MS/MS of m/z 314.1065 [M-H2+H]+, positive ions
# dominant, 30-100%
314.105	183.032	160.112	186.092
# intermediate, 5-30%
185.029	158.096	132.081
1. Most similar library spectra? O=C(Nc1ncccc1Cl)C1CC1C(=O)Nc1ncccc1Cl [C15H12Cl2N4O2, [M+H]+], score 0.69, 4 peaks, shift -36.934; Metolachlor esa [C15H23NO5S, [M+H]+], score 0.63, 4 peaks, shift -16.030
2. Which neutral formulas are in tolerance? C11H22FNO6S (-1.0 ppm), C17H18ClN3O (+3.3 ppm), C10H20F2N3O4P (-3.4 ppm), C14H18FNO6 (+9.7 ppm); 41 CHNOPSFCl formulas within 10 ppm
3. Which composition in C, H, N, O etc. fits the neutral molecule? C17H18ClN3O
4. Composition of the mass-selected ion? C17H17ClN3O+
5. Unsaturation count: 10
6. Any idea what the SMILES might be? CC(C(=O)Nc1ccc(Cl)cn1)N1CCc2ccccc2C1
7. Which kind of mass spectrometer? Bruker timsTOF Pro 2
8. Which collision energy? 20 eV
9. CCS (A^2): 174.4
